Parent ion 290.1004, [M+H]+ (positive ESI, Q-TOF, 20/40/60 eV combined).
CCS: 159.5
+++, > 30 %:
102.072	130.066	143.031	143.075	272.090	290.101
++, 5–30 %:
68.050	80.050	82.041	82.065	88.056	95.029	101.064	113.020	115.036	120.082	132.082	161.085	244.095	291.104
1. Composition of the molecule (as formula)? C13H14F3NO3
2. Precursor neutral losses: H2O (water) to 272.090
3. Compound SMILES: O=C(COc1ccc(F)cc1F)N1CC(F)CC1CO
